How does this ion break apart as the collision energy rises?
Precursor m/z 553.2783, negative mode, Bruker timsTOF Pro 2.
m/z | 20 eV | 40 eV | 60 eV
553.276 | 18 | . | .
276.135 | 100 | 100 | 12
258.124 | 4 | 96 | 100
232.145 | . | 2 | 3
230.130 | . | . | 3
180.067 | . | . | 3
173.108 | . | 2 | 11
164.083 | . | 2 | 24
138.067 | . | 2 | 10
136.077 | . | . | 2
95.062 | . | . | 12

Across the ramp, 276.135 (C14H18N3O3-) is the base peak at the low end and 258.124 (C14H16N3O2-) at the high end.
Precursor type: [2M-H]-. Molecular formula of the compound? C14H19N3O3. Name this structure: rac-(1R,5R,6S)-6-(3,4-dimethyl-1H-pyrazole-5-amido)bicyclo[3.2.0]heptane-3-carboxylic acid. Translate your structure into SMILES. Cc1n[nH]c(C(=O)NC2CC3CC(C(=O)O)CC32)c1C.
